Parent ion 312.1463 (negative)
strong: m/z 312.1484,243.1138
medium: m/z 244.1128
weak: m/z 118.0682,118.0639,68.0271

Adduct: [M-H]-
Neutral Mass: 313.1539
Formula: C16H19N5O2
Fragments: 243.1138 C14H15N2O2-, 68.0271 C2H2N3-
Groups: amide; lactam; benzene ring
Smiles: O=C1CCC(C(=O)NCc2ccc(Cn3cncn3)cc2)CN1
Instrument: Bruker timsTOF Pro 2
Collision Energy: 20 eV
Ccs: 184.0
